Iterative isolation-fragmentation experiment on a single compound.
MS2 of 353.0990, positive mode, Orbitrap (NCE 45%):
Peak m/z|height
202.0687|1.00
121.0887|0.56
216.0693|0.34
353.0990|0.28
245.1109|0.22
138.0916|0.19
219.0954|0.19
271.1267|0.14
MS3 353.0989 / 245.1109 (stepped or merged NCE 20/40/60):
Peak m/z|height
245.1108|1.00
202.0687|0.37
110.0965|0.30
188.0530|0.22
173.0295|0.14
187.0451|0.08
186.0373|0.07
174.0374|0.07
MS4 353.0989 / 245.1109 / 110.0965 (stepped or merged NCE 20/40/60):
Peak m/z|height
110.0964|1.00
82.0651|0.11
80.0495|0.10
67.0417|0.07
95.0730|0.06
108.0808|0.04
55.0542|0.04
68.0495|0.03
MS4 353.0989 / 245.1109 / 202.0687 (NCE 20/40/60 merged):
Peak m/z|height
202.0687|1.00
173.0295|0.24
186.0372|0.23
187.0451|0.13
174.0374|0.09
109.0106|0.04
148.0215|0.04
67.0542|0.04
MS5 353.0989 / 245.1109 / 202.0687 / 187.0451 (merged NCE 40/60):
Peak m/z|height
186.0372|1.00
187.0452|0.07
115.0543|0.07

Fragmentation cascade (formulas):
C16H21N2O3S2+, minus C2H4O3S gives C14H17N2S+, minus C7H5NS gives C7H12N+
C16H21N2O3S2+, minus C2H4O3S gives C14H17N2S+, minus C2H5N gives C12H12NS+, minus CH3 gives C11H9NS+
Which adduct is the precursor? [M+H]+. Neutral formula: C16H20N2O3S2. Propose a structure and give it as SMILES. O=S1(=O)CC(O)C(N2CCC(c3nc4ccccc4s3)CC2)C1.
